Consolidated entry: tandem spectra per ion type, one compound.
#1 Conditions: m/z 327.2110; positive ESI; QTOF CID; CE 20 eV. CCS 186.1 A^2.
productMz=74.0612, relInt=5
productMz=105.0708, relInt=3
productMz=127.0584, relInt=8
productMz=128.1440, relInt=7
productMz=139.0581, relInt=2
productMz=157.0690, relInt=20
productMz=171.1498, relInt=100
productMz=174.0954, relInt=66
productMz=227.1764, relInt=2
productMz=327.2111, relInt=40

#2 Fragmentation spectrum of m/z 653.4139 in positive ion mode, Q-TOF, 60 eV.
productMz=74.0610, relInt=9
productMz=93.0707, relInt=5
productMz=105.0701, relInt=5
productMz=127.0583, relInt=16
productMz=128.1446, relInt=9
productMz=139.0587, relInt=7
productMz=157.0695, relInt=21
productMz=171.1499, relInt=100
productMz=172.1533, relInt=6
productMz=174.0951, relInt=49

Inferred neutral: 326.2037 from 327.2110 as [M+H]+, 326.2033 from 653.4139 as [2M+H]+
Q: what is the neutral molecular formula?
C17H30N2O2S
Product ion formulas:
from the [2M+H]+ precursor, 174.0951 C8H16NOS+, 171.1499 C9H19N2O+, 157.0695 C8H13OS+, 128.1446 C8H18N+, 127.0583 C7H11S+
Structure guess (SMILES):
O=C(NCCC1CCCCC1)NC1CCOC2(CCSC2)C1
